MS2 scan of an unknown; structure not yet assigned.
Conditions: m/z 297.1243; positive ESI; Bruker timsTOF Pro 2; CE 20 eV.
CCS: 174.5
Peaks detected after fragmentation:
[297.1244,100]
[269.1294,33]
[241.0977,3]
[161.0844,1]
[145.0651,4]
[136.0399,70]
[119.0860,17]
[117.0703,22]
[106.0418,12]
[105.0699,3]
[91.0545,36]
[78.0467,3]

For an [M+H]+ ion, the uncharged species has mass 297.1243 - 1.0073 = 296.1170 Da.
The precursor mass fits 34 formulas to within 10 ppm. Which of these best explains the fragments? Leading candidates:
C14H17FN2O4 -0.7 ppm, 82%
C17H16N2O3 +3.1 ppm, 100%
C12H17ClN6O +6.0 ppm, 100%
C11H17N6O2P +6.6 ppm, 84%
C10H13FN8O2 +8.4 ppm, 84%
Tied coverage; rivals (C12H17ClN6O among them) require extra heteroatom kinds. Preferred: C17H16N2O3, +3.1 ppm, RDBE 11.
Candidate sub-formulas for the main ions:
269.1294 C16H17N2O2+, loss of carbon monoxide (CO)
145.0651 C10H9O+, loss of C7H8N2O2
136.0399 C7H6NO2+, loss of C10H11NO
119.0860 C9H11+, loss of C8H6N2O3
117.0703 C9H9+, loss of C8H8N2O3
106.0418 C7H6O+, loss of C10H11N2O2
91.0545 C7H7+, loss of C10H10N2O3; benzyl/tropylium
The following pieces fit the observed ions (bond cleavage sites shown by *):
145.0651 *C(=O)C1(c2ccccc2)CC1
136.0399 *Cc1ccc([N+](=O)[O-])cc1
119.0860 *C1(c2ccccc2)CC1
117.0703 *C1(c2ccccc2)CC1
All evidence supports C17H16N2O3 with the connectivity O=C(NCc1ccc([N+](=O)[O-])cc1)C1(c2ccccc2)CC1.
